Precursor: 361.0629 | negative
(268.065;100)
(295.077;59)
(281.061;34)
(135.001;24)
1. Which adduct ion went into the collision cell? [M+Cl]-
2. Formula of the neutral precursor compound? C17H15ClN4O
3. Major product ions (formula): 295.077 C16H12ClN4-; 268.065 C15H11ClN3-
4. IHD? 12
5. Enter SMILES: OCCNc1nc(-c2ccccc2)nnc1-c1ccc(Cl)cc1
6. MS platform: Orbitrap ID-X
7. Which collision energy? NCE 60
